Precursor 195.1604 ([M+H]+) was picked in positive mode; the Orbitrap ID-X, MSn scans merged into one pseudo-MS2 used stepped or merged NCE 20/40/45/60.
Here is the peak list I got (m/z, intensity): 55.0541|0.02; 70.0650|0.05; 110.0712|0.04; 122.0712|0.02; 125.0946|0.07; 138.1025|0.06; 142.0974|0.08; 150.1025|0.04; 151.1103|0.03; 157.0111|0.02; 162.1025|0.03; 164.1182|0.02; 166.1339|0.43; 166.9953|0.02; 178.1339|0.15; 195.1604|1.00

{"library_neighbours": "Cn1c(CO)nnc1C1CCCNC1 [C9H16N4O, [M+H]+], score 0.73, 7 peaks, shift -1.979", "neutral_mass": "194.1531", "formula": "C10H18N4", "fragments": "178.1339 C10H16N3+; 166.1339 C9H16N3+; 138.1025 C7H12N3+; 125.0946 C6H11N3+; 70.0650 C4H8N+", "groups": "primary amine", "smiles": "CC(C)c1nnc2n1CC(CN)CC2"}
